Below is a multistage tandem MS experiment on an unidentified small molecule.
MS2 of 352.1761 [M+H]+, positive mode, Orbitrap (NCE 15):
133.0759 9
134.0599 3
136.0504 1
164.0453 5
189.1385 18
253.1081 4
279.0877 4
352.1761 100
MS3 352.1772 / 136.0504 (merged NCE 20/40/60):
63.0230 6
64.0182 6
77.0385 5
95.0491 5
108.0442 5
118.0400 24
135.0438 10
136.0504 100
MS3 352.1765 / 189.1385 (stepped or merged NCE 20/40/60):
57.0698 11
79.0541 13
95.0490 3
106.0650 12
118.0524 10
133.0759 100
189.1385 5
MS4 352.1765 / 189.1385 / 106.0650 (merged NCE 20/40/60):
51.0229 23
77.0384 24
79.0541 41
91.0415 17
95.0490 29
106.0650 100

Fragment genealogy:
C19H22N5O2+, minus C7H5N3O2 gives C12H17N2+, minus C5H9N gives C7H8N+
Top-ranked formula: C19H21N5O2
Give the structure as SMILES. Cc1cc(C(=O)NCC(C)C)ccc1NC(=O)c1ccc2[nH]ncc2n1
